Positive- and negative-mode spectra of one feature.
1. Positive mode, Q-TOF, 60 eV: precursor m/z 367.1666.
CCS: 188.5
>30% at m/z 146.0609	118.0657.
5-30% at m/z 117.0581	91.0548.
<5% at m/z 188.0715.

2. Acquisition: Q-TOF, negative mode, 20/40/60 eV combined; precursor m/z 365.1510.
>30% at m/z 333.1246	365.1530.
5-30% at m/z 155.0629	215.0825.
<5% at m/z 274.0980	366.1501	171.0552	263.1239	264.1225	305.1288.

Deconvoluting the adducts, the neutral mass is 366.1593 from 367.1666 as [M+H]+, 366.1583 from 365.1510 as [M-H]-.
FORMULA: C21H22N2O4
FRAGMENTS: from the [M+H]+ precursor, 146.0609 C9H8NO+, 118.0657 C8H8N+, 117.0581 C8H7N+, 91.0548 C7H7+
SMILES: C1Cc2cc(C(=O)NC(Cc3ccccc3)C(=O)OC)ccc2N1C(C)=O
